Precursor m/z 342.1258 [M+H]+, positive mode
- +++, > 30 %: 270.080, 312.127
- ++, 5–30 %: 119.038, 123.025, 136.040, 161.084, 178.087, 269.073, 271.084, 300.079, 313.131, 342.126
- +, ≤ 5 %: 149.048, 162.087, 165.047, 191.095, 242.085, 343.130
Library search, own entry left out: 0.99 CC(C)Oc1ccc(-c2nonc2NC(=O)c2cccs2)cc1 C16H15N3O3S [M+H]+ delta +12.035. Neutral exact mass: 341.1176. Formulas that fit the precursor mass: C18H16FN3O3 (+2.8 ppm), C14H25Cl2NO4 (+7.2 ppm), C9H20ClN7O5 (-8.6 ppm); 65 CHNOPSFCl formulas within 10 ppm. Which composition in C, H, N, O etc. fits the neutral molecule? C18H16FN3O3. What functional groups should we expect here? amide, benzene ring, aryl fluoride. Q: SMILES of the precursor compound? CC(C)Oc1ccc(-c2nonc2NC(=O)c2ccc(F)cc2)cc1. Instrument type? Bruker timsTOF Pro 2. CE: 20 eV. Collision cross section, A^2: 183.4.
